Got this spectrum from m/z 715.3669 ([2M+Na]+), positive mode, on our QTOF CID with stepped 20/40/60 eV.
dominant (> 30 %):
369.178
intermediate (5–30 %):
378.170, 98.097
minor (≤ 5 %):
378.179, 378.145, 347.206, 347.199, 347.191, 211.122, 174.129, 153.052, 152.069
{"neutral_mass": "346.1893", "precursor_ion": "C38H52N4NaO8+", "fragments": "369.178 C19H26N2NaO4+, 174.129 C12H16N+, 152.069 C6H11NNaO2+, 98.097 C6H12N+", "formula": "C19H26N2O4", "rdbe": "8", "groups": "carboxylic acid; amide; tertiary amine; benzene ring; piperidine", "smiles": "O=C(NC1(C(=O)O)CCCN(Cc2ccccc2)C1)C1CCCCO1"}
